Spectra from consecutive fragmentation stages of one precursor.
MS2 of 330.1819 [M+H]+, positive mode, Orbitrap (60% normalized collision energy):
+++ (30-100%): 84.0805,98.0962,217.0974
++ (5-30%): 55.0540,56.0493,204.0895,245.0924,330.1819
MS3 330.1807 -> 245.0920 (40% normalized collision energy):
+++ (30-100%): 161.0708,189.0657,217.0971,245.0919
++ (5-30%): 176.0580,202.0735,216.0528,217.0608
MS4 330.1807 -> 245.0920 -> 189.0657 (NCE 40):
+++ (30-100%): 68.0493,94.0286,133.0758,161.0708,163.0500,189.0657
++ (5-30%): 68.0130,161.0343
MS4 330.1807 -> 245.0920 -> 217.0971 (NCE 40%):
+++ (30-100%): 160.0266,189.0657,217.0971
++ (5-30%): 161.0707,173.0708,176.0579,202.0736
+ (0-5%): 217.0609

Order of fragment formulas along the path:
C18H24N3O3+ -(C5H11N)-> C13H13N2O3+ -(C3H4O)-> C10H9N2O2+
C18H24N3O3+ -(C5H11N)-> C13H13N2O3+ -(CO)-> C12H13N2O2+
Which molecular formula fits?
C18H23N3O3
SMILES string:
C1CCCN(C(=O)Cn2c(CC)nc3cc4c(cc32)OCCO4)C1
